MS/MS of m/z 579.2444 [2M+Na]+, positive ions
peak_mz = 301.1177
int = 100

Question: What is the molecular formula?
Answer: C14H18N2O4
Question: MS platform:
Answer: Bruker timsTOF Pro 2
Question: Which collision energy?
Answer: 20 eV
Question: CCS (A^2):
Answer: 220.6
